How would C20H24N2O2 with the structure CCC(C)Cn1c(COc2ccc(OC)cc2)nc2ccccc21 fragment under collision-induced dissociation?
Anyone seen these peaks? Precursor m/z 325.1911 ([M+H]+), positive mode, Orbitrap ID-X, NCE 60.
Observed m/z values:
131.060 / 255 C8H7N2+
132.068 / 1000 C8H8N2+
145.076 / 121 C9H9N2+
146.084 / 275 C9H10N2+
187.123 / 260 C12H15N2+
